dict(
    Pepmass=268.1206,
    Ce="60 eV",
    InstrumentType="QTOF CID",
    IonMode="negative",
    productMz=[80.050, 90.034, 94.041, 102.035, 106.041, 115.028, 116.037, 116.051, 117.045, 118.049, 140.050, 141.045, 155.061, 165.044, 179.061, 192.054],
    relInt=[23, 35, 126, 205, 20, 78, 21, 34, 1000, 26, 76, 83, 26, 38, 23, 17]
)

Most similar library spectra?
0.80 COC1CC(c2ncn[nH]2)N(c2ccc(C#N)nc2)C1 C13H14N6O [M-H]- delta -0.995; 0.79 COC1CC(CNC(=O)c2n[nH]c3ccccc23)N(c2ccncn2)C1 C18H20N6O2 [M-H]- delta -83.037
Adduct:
[M-H]-
Neutral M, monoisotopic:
269.1277
Formula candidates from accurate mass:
C14H15N5O (+0.8 ppm), C11H24FNOS2 (-1.7 ppm), C13H20ClN3O (-6.0 ppm), C11H21F2NO2S (+6.6 ppm), C8H17F2N5O3 (-7.7 ppm); 16 CHNOPSFCl formulas within 10 ppm
State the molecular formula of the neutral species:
C14H15N5O
Which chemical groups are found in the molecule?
methoxy; aniline nitrogen; nitrile; benzene ring; pyrrolidine
In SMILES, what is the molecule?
COC1CN(c2ccc(C#N)cc2)CC1c1c[nH]nn1
